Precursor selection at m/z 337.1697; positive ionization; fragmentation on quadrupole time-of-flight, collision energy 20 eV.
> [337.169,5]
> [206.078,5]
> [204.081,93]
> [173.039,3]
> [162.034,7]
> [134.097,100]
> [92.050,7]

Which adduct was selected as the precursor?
[M+H]+
Formula:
C16H24N4O2S
Note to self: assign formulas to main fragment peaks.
134.097 C9H12N+; 92.050 C6H6N+
Structural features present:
sulfonamide, pyridine, imidazole
Proposed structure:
CC(C)C(c1cccnc1)N(C)S(=O)(=O)c1cn(C(C)C)cn1
